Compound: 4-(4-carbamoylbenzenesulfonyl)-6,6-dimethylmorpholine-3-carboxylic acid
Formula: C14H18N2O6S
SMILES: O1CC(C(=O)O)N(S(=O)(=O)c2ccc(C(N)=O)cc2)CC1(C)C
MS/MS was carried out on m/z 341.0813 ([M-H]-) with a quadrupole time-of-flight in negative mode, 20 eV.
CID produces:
mz, I, ion
120.046, 29, C7H6NO-
136.041, 56, 
175.087, 16, 
184.008, 100, C7H6NO3S-
200.002, 15, 
225.035, 57, C9H9N2O3S-
233.129, 19, 
341.083, 63, C14H17N2O6S-
